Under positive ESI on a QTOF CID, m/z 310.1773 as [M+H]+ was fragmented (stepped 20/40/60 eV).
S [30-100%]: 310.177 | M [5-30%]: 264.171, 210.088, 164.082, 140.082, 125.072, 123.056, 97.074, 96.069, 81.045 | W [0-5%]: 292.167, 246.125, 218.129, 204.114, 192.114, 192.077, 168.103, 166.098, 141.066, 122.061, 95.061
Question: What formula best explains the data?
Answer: C15H23N3O4
Question: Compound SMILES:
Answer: n1(C)nc(C)cc1C(=O)NC1(C(=O)O)CC(OCC)C1(C)C
